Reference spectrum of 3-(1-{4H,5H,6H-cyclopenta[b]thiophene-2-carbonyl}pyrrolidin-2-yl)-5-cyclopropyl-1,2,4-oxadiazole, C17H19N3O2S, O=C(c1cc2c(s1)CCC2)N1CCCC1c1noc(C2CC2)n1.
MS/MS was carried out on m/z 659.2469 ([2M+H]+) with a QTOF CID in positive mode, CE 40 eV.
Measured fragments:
strong (>30%): 330.1268 [C17H20N3O2S+] 151.0222 [C8H7OS+]
medium (5-30%): 206.0940 [C10H12N3O2+] 220.0798 [C12H14NOS+]
Collision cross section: 250.7
